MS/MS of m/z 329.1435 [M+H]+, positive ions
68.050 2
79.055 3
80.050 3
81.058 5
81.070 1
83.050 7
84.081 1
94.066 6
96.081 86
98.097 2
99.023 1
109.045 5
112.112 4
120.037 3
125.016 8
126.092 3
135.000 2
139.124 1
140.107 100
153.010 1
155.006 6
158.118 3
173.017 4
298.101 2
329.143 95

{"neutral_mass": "328.1354", "formula": "C16H22ClFN2O2", "diagnostic_ions": "125.016 = chlorobenzyl; 109.045 = fluorobenzyl", "smiles": "CN1CCC(CC(=O)NC(CO)c2cccc(Cl)c2F)CC1", "instrument": "Bruker timsTOF Pro 2", "collision_energy": "stepped 20/40/60 eV", "ccs": "174.1"}
